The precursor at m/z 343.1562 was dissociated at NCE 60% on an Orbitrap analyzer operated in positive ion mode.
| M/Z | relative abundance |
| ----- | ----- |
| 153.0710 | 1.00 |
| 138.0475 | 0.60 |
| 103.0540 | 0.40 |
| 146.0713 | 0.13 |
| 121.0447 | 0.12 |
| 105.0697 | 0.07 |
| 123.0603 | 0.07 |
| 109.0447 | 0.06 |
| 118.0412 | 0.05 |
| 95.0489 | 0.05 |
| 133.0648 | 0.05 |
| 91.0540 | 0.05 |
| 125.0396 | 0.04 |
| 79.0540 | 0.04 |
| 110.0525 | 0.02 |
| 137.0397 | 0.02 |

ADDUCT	[M+H]+
FORMULA	C18H19FN4O2
SMILES	COc1ccc(C(C)NC(=O)Cn2nc(C)c3cccnc32)cc1F
